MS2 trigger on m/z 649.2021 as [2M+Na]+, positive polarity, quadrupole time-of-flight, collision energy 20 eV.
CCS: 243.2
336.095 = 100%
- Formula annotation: C16H15N3O4
- What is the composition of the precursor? C32H30N6NaO8+
- Which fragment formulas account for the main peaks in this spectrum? 336.095 C16H15N3NaO4+
